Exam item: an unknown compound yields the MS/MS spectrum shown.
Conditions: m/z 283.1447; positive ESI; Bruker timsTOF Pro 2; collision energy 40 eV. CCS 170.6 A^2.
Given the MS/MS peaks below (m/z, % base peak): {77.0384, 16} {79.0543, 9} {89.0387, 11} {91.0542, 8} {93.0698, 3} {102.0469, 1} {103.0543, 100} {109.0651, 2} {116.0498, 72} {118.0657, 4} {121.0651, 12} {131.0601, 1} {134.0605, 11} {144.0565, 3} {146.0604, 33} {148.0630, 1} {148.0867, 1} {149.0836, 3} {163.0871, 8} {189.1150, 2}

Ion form [M+H]+; neutral M computed as 283.1447 - 1.0073 = 282.1374.
Considering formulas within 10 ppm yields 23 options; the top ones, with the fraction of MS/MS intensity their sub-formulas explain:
C14H19FN2O3 -1.9 ppm, 100%
C17H18N2O2 +2.1 ppm, 100%
C10H15FN8O +7.6 ppm, 100%
C14H22N2O2S -9.8 ppm, 100%
Equal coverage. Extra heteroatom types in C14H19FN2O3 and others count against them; C17H18N2O2 stands (+2.1 ppm, RDBE 10).
Working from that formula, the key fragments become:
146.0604 C9H8NO+, loss of C8H11NO
121.0651 C8H9O+, loss of C9H10N2O
116.0498 C8H6N+, loss of C9H13NO2
103.0543 C8H7+, loss of C9H12N2O2
77.0384 C6H5+, loss of C11H14N2O2; phenyl
Structure: COc1cc(C#N)ccc1CNC(CO)c1ccccc1 (C17H18N2O2).
Stereo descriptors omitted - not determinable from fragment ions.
